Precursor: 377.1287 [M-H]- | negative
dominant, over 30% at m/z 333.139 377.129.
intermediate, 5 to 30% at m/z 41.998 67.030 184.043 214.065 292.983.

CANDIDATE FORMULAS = C17H22N4O4S (-0.5 ppm), C25H18N2O2 (-2.3 ppm), C14H28F2O5S2 (+3.6 ppm), C21H14N8 (+4.9 ppm); 66 CHNOPSFCl formulas within 5 ppm
FORMULA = C17H22N4O4S
FRAGMENTS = 333.139 C16H21N4O2S-; 184.043 C8H10NO2S-; 67.030 C3H3N2-
SMILES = CN(C)c1cccc(S(=O)(=O)N2CCCC(n3cc(C(=O)O)cn3)C2)c1
INSTRUMENT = Orbitrap ID-X
COLLISION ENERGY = NCE 20
